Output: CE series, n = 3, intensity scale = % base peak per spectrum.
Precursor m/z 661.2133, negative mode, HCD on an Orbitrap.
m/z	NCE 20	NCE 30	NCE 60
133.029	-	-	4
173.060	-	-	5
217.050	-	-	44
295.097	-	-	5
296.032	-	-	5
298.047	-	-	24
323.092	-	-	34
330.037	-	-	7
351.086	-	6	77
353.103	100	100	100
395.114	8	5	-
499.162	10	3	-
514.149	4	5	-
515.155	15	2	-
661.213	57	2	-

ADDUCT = [M-H]-
FRAGMENTS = 515.155 C26H27O11-, 499.162 C26H27O10-, 353.103 C20H17O6-, 351.086 C20H15O6-, 323.092 C19H15O5-
FORMULA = C32H38O15
SMILES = CC(C)=CCc1c(OC2OC(CO)C(O)C(O)C2O)cc(O)c2c(=O)c(OC3OC(C)C(O)C(O)C3O)c(-c3ccc(O)cc3)oc12
NAME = Epimedoside A
REPORTED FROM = Epimedium diphyllum, Vancouveria hexandra and 7 more
